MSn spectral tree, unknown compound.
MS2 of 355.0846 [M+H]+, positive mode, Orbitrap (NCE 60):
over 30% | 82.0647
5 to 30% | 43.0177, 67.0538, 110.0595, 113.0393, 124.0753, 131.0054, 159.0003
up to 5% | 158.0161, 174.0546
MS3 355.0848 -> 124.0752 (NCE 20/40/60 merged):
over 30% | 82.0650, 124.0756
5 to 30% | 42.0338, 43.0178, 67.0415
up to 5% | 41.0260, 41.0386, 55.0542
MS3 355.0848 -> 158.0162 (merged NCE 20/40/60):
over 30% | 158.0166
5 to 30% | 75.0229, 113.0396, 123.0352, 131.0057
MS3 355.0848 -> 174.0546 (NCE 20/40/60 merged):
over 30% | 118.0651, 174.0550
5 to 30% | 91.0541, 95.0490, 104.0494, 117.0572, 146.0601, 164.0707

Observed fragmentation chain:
C16H17ClFN2O4+ -(C9H7ClFNO3)-> C7H10NO+
C16H17ClFN2O4+ -(C9H11NO4)-> C7H6ClFN+
FORMULA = C16H16ClFN2O4
SMILES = Cc1noc(C)c1C(C)C(=O)NC(C(=O)O)c1ccc(Cl)c(F)c1
